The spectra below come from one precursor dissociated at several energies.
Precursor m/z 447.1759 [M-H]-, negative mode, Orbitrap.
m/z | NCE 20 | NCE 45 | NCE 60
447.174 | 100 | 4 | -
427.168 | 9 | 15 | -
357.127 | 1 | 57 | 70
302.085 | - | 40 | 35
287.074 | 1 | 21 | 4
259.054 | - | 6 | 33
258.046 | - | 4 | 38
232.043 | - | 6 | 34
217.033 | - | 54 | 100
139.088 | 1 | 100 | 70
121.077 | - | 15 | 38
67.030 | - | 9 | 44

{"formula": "C21H23F3N6O2", "name": "Tanzisertib", "smiles": "OC1CCC(Nc2ncc3nc(Nc4c(F)cc(F)cc4F)n(C4CCOC4)c3n2)CC1"}
